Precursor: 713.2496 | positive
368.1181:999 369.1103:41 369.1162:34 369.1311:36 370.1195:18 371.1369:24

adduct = [2M+Na]+
neutral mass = 345.1289
formula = C18H17F2N3O2
precursor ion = C36H34F4N6NaO4+
fragments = 368.1181 C18H17F2N3NaO2+
instrument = Bruker timsTOF Pro 2
collision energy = 40 eV
ccs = 249.2
